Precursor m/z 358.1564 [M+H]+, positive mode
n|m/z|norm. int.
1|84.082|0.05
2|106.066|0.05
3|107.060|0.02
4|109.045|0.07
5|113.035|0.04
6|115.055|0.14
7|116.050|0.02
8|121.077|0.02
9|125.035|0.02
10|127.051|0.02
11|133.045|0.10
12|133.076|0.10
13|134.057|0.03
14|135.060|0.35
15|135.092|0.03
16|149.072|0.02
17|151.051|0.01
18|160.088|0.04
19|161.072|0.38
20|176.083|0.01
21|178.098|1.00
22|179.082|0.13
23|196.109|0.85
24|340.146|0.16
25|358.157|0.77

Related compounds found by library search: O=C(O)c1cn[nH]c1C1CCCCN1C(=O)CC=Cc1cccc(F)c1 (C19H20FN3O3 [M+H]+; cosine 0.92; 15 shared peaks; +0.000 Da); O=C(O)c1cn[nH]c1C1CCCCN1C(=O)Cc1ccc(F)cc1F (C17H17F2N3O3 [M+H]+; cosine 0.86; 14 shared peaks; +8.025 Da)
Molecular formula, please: C19H20FN3O3
Fragment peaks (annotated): 340.146 C19H19FN3O2+; 196.109 C9H14N3O2+; 135.060 C9H8F+
Are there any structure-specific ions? 109.045 = fluorobenzyl, 84.082 = tetrahydropyridinium (piperidine type)
Which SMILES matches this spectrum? O=C(O)c1cn[nH]c1C1CCCCN1C(=O)CC=Cc1ccc(F)cc1
MS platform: Bruker timsTOF Pro 2
Energy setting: 20/40/60 eV combined
CCS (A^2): 186.9
